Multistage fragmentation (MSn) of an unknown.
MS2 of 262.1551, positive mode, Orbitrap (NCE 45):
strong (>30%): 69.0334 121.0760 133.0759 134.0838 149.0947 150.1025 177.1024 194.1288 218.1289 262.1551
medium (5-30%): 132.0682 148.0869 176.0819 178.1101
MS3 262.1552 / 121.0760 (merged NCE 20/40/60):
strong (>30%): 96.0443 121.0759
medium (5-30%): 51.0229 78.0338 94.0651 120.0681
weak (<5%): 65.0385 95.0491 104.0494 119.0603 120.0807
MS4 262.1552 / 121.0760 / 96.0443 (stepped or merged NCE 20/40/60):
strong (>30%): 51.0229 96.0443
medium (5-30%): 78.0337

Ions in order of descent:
C14H20N3O2+, minus C7H11NO2 gives C7H9N2+
{"adduct": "[M+H]+", "formula": "C14H19N3O2", "smiles": "O=C(NCc1ccnc(N2CCOCC2)c1)C1CC1"}
